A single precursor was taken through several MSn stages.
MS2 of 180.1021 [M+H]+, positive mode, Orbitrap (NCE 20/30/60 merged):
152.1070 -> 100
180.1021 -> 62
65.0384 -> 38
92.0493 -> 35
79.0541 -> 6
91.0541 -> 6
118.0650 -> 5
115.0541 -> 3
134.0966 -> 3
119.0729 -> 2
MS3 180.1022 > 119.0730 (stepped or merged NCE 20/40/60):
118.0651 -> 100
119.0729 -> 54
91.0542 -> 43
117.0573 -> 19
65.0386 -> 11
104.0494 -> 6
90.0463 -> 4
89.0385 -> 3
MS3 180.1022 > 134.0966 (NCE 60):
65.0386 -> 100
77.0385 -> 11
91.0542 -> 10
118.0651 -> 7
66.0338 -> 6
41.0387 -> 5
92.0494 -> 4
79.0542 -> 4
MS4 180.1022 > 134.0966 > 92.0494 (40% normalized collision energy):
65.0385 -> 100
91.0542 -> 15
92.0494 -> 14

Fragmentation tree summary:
C10H14NO2+ -(C2H5O2)-> C8H9N+
C10H14NO2+ -(CH2O2)-> C9H12N+ -(C3H6)-> C6H6N+
Question: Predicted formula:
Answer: C10H13NO2
Question: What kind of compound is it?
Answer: Organoheterocyclic compounds > Pyridines and derivatives > Pyridinecarboxylic acids and derivatives
Question: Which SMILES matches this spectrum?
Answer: CCCCc1ccc(C(=O)O)nc1
Question: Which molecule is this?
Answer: fusaric acid
Question: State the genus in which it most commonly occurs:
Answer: Fusarium
